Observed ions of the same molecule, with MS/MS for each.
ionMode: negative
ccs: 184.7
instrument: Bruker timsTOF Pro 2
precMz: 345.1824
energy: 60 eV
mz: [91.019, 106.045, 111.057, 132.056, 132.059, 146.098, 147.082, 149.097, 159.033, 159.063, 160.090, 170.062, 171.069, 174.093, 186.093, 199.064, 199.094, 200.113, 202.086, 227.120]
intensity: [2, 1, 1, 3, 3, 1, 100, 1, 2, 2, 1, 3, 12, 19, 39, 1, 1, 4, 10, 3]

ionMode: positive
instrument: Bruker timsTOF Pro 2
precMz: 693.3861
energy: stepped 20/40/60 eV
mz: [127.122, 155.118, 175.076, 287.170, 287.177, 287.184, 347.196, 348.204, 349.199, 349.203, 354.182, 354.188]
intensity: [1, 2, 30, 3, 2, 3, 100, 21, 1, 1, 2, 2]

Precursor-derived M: 346.1897 from 345.1824 as [M-H]-, 346.1894 from 693.3861 as [2M+H]+.
{"formula": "C19H26N2O4", "fragments": "from the [2M+H]+ precursor, 347.196 C19H27N2O4+, 175.076 C11H11O2+", "smiles": "CC(CC(=O)O)N1CCN(C(=O)c2cccc3c2OCC3(C)C)CC1"}
